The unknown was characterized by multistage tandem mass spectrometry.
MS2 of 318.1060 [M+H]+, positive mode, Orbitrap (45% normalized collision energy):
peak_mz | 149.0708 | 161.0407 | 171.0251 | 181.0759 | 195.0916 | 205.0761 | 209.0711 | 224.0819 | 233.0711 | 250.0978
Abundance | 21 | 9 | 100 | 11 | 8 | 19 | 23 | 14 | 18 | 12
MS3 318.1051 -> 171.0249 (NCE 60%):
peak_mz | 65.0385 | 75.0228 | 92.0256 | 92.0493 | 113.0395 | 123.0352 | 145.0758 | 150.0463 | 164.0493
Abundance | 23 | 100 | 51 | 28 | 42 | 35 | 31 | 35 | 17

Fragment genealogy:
C16H14F2N3O2+ -(C8H9N3)-> C8H5F2O2+
Question: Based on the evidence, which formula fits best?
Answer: C16H13F2N3O2
Question: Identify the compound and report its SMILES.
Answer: c1c(NC(=O)c2cccc(OC(F)F)c2)ccc2c(C)[nH]nc12
